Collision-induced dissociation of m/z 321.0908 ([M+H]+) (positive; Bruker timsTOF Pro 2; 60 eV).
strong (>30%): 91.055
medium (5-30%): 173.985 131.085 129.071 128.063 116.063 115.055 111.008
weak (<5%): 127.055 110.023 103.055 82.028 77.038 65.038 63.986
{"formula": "C15H16N2O4S", "groups": "amide; sulfonamide; benzene ring; pyrrolidine; furan", "smiles": "NS(=O)(=O)c1ccc(C(=O)N2CCCC2c2ccccc2)o1", "name": "5-(2-phenylpyrrolidine-1-carbonyl)furan-2-sulfonamide"}
